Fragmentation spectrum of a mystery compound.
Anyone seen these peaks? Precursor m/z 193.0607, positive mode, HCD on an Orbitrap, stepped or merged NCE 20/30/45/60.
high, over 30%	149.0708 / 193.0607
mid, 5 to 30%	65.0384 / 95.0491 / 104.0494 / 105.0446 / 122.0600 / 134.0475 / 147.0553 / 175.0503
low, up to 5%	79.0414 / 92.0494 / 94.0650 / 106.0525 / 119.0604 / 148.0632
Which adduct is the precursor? [M+H]+
Anyone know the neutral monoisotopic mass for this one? 192.0535
Assign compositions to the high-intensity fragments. 175.0503 C9H7N2O2+; 149.0708 C8H9N2O+; 148.0632 C8H8N2O+; 147.0553 C8H7N2O+; 134.0475 C7H6N2O+; 119.0604 C7H7N2+; 106.0525 C6H6N2+; 105.0446 C6H5N2+
Chemical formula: C9H8N2O3
Rings/DBs: 7
What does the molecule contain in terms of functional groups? carboxylic acid, phenol, benzene ring, pyrazole
SMILES: Cn1ncc2cc(C(=O)O)cc(O)c21
